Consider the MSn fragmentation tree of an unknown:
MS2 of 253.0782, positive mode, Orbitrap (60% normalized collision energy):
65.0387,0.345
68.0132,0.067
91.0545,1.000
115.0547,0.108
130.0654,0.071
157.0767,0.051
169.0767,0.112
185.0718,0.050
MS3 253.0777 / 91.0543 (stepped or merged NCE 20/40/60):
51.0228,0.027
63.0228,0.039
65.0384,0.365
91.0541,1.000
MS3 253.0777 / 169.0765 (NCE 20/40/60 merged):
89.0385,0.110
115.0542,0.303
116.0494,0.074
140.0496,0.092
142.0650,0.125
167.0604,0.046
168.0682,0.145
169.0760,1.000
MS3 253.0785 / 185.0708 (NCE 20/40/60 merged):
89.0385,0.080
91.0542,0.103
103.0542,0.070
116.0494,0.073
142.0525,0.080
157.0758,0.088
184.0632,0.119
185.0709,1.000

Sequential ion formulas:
C12H11F2N2O2+, minus C5H4F2N2O2 gives C7H7+
C12H11F2N2O2+, minus CH2F2O2 gives C11H9N2+
C12H11F2N2O2+, minus CH2F2O gives C11H9N2O+
ADDUCT	[M+H]+
FORMULA	C12H10F2N2O2
SMILES	n1cc(C(=O)O)c(C(F)F)n1-c1ccccc1C
